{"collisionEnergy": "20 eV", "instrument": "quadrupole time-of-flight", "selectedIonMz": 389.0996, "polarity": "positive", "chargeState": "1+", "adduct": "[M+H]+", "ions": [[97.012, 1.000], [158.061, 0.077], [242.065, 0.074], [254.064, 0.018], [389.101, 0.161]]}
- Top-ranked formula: C19H20N2O3S2
- Candidate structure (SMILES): O=S1(=O)CCC(N(Cc2ncc(-c3ccccc3)o2)Cc2cccs2)C1
